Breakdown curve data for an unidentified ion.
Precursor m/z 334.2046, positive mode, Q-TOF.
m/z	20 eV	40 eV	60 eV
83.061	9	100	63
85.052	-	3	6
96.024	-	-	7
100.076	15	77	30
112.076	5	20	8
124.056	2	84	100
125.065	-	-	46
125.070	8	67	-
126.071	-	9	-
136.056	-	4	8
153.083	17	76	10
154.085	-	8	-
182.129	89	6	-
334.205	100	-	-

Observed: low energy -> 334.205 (C17H25FN5O+) base peak; high energy -> 124.056 (C7H7FN+) base peak.
Q: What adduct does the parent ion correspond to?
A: [M+H]+
Q: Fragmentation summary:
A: 182.129 C9H16N3O+, 153.083 C8H10FN2+, 125.070 C6H9N2O+, 125.065 C7H8FN+, 124.056 C7H7FN+, 112.076 C6H10NO+, 100.076 C5H10NO+, 83.061 C4H7N2+
Q: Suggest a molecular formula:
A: C17H24FN5O
Q: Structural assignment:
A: CC(NCC1OCCN(C)C1c1cncn1C)c1cncc(F)c1
